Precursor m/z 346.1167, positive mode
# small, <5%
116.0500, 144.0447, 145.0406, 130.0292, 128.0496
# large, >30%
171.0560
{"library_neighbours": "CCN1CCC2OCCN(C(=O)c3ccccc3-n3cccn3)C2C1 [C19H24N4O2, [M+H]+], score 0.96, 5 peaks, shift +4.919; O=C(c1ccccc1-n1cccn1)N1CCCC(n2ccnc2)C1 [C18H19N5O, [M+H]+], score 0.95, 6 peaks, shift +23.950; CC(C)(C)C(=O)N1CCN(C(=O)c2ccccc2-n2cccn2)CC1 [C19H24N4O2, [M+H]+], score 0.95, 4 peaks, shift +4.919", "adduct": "[M+H]+", "formula": "C18H14F3N3O", "groups": "amide; benzene ring; pyrazole; trifluoromethyl", "smiles": "O=C(NCc1cccc(C(F)(F)F)c1)c1ccccc1-n1cccn1", "instrument": "Bruker timsTOF Pro 2", "collision_energy": "40 eV", "ccs": "173.8"}
